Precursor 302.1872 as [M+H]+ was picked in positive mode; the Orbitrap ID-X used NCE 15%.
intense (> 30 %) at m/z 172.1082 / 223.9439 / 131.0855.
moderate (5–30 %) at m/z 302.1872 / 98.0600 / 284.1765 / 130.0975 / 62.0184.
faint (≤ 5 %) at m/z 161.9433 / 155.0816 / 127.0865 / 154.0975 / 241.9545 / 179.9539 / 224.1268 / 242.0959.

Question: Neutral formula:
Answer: C17H23N3O2
Question: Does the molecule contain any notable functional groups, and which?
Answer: amide, lactam, tertiary amine, benzene ring
Question: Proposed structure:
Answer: O=C1CCN(CC(=O)NC2CCCc3ccccc32)CCN1
